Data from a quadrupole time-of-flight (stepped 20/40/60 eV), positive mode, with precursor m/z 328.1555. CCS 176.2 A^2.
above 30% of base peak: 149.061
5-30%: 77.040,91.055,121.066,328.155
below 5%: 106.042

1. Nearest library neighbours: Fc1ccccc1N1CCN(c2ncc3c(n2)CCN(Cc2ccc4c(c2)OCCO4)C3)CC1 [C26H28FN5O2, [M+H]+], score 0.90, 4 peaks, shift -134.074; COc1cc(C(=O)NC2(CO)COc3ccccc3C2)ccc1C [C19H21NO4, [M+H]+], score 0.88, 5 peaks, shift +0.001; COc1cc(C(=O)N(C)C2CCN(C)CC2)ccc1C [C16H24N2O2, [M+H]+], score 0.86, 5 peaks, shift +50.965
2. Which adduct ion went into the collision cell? [M+H]+
3. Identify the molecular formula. C19H21NO4
4. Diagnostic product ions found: 77.040 = phenyl
5. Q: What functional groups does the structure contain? amide, methoxy, benzene ring
6. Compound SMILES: COc1cc(C(=O)N(C)CC2COc3ccccc3O2)ccc1C
7. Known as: N-[(2,3-dihydro-1,4-benzodioxin-2-yl)methyl]-3-methoxy-N,4-dimethylbenzamide
